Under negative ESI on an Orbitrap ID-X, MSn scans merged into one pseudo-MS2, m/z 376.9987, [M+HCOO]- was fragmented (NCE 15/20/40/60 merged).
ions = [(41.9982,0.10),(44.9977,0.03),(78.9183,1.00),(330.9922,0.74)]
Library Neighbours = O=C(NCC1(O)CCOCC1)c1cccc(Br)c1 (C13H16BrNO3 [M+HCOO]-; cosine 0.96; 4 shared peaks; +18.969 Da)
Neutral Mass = 332.0008
Formula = C11H13BrN2O5
Precursor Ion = C12H14BrN2O7-
Fragments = 330.9922 C11H12BrN2O5-; 78.9183 Br-; 41.9982 CNO-
Groups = alcohol, pyrimidine
Smiles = O=c1[nH]c(=O)n(C2CC(O)C(CO)O2)cc1C=CBr
Name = Brivudine
